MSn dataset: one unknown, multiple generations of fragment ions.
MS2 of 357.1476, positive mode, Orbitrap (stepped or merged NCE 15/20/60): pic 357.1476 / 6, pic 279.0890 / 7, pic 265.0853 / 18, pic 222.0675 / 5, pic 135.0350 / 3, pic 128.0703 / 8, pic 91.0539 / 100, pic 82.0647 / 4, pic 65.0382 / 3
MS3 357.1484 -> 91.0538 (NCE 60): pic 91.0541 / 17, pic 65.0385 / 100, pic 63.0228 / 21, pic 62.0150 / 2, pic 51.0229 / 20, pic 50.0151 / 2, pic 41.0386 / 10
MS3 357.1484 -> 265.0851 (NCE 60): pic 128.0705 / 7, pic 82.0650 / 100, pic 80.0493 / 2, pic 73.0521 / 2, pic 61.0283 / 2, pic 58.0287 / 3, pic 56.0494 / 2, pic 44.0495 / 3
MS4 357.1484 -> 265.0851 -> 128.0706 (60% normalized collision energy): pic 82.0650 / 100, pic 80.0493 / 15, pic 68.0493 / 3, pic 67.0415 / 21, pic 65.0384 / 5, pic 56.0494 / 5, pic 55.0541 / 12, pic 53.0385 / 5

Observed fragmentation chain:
C16H25N2O5S+ -(C9H18N2O5S)-> C7H7+
C16H25N2O5S+ -(C7H8)-> C9H17N2O5S+ -(C3H7NO3S)-> C6H10NO2+
adduct: [M+H]+
formula: C16H24N2O5S
smiles: COCCN(Cc1ccccc1)S(=O)(=O)N1CCC(C(=O)O)CC1
